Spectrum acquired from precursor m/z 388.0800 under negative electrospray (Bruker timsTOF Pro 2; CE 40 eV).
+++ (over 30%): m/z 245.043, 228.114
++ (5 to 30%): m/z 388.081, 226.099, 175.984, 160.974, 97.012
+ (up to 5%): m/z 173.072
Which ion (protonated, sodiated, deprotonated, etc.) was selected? [M-H]-. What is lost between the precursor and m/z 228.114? C5H4O2S2. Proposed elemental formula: C18H19N3O3S2. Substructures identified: amide, sulfonamide, benzene ring, indole, piperazine, thiophene. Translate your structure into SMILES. Cc1ccc(S(=O)(=O)N2CCN(C(=O)c3c[nH]c4ccccc34)CC2)s1.
